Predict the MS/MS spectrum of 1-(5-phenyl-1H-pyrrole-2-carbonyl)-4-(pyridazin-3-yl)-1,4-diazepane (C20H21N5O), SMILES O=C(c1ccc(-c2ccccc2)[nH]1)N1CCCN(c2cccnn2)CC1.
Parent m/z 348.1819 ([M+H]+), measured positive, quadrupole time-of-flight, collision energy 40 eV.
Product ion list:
BEGIN PEAKS
170.0607 100.0 C11H8NO+;
179.1298 78.3 C9H15N4+;
136.0879 55.9 C7H10N3+;
115.0550 17.0;
205.1091 16.9 C10H13N4O+;
122.0720 15.6 C6H8N3+;
162.1034 9.1 C9H12N3+;
108.0564 7.0 C5H6N3+;
134.0723 4.9 C7H8N3+;
142.0656 4.7 C10H8N+;
177.0781 3.7 C8H9N4O+;
95.0614 2.1 C5H7N2+
END PEAKS
Collision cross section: 181.5
